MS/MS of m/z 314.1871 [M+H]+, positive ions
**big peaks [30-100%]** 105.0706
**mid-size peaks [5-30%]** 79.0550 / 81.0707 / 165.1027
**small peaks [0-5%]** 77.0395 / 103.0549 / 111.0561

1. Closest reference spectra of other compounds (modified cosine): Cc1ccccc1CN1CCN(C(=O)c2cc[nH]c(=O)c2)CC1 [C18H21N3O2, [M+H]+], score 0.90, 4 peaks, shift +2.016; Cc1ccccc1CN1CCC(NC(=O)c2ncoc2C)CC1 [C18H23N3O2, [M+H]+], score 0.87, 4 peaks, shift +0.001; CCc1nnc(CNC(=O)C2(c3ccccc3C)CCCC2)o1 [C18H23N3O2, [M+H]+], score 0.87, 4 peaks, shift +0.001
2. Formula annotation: C18H23N3O2
3. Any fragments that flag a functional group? 77.0395 = phenyl
4. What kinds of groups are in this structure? secondary amine; benzene ring
5. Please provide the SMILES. Cc1noc(C2CCC(NC3COCc4ccccc43)CC2)n1
6. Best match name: N-[4-(3-methyl-1,2,4-oxadiazol-5-yl)cyclohexyl]-3,4-dihydro-1H-2-benzopyran-4-amine
7. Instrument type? Bruker timsTOF Pro 2
8. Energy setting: 40 eV
9. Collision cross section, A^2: 182.7
